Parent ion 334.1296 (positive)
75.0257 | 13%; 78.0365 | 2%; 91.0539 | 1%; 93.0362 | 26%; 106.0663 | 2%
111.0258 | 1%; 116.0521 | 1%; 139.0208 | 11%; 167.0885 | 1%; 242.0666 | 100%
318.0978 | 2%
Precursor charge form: [M+H]+
MolecularFormula: C17H23NO2SSi
Annotated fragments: 242.0666 C10H16NO2SSi+
Groups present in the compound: sulfonamide, benzene ring
Name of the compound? N-((Benzyldimethylsilyl)methyl)-4-methylbenzenesulfonamide
Enter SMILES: Cc1ccc(S(=O)(=O)NC[Si](C)(C)Cc2ccccc2)cc1
Instrument: Orbitrap ID-X
Which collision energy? merged NCE 15/20/60
